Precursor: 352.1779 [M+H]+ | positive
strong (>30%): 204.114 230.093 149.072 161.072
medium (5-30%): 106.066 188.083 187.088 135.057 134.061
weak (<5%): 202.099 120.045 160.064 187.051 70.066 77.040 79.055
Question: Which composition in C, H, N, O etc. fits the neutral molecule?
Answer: C19H21N5O2
Question: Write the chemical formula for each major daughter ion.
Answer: 230.093 C12H12N3O2+; 204.114 C11H14N3O+; 161.072 C9H9N2O+; 149.072 C8H9N2O+; 106.066 C7H8N+
Question: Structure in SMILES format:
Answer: Cc1cncc(CNC(=O)N2CCN(c3nc4ccccc4o3)CC2)c1
Question: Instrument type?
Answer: Bruker timsTOF Pro 2
Question: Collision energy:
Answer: 40 eV
Question: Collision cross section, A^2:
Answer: 175.5
